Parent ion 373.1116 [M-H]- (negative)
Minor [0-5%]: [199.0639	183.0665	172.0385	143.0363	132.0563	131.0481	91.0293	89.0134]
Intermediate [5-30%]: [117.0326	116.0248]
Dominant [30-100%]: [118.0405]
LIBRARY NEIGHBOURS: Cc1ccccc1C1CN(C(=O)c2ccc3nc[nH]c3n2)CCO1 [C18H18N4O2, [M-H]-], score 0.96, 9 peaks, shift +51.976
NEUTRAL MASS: 374.1190
FORMULA: C18H16F2N4O3
FRAGMENTS: 118.0405 C6H4N3-, 117.0326 C8H5O-, 116.0248 C6H2N3-
SMILES: FC(F)Oc1ccc(C2CN(C(=O)c3ccc4nc[nH]c4n3)CCO2)cc1
INSTRUMENT: Bruker timsTOF Pro 2
COLLISION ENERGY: 60 eV
CCS: 184.9
